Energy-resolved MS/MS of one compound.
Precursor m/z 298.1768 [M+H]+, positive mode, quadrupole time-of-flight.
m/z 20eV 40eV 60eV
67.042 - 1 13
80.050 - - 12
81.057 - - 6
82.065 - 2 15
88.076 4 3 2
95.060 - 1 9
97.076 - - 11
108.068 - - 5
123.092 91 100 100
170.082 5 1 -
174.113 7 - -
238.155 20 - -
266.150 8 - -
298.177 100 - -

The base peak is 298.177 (C14H24N3O4+) when the collision energy is low and 123.092 (C7H11N2+) when it is high.
fragments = 238.155 C12H20N3O2+; 123.092 C7H11N2+; 97.076 C5H9N2+; 82.065 C5H8N+; 80.050 C5H6N+; 67.042 C4H5N+
formula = C14H23N3O4
smiles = C(CN(CC(=O)OC)C(=O)C(C)n1nc(C)cc1C)OC
